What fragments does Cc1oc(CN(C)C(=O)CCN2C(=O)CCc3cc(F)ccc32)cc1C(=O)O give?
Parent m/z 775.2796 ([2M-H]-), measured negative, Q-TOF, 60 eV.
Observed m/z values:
5-30%: 178.087 229.098
above 30% of base peak: 112.040 164.052 387.136
